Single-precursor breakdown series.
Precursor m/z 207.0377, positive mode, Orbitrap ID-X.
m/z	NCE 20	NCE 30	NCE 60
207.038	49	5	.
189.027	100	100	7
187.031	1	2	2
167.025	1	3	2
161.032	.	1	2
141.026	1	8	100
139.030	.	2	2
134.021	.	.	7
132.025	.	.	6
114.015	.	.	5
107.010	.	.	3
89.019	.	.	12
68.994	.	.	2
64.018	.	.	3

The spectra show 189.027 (C7H4F3N2O+) as the strongest signal at low energy, with 141.026 (C6H3F2N2+) taking its place at high energy.
{"adduct": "[M+H]+", "fragments": "189.027 C7H4F3N2O+; 141.026 C6H3F2N2+", "formula": "C7H5F3N2O2", "smiles": "Nc1nccc(C(F)(F)F)c1C(=O)O", "name": "2-AMINO-4-(TRIFLUOROMETHYL)NICOTINIC ACID"}
